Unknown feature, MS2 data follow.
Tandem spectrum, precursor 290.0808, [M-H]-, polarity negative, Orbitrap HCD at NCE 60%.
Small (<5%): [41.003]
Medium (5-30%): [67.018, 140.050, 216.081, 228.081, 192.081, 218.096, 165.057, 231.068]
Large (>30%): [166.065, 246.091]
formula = C18H13NO3
groups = carboxylic acid, benzene ring, pyridine, furan
smiles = O=C(O)c1c2c(nc3ccccc13)C(=Cc1ccco1)CC2
